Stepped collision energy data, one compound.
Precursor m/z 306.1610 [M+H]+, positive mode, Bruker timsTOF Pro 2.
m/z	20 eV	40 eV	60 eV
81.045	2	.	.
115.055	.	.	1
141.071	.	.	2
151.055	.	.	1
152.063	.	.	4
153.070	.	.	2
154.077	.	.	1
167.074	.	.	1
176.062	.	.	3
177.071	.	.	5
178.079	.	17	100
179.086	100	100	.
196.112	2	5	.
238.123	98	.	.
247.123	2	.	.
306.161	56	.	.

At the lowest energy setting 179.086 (C14H11+) is the base peak; at the highest, 178.079 (C14H10+) is.
Main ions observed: 238.123 C16H16NO+, 179.086 C14H11+, 178.079 C14H10+
Molecular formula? C19H19N3O
Inferred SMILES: CC(=O)NCc1ccccc1-c1ccc(Cn2ccnc2)cc1
Proper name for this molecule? N-({4'-[(1H-imidazol-1-yl)methyl]-[1,1'-biphenyl]-2-yl}methyl)acetamide
